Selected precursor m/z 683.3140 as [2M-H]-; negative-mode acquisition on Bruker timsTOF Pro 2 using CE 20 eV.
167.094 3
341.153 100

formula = C17H19FN6O
fragments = 341.153 C17H18FN6O-, 167.094 C7H11N4O-
groups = methoxy, tertiary amine, benzene ring, pyrrolidine, pyrazole, aryl fluoride
smiles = n1n[nH]cc1C1CN(Cc2c[nH]nc2-c2ccc(F)cc2)CC1OC
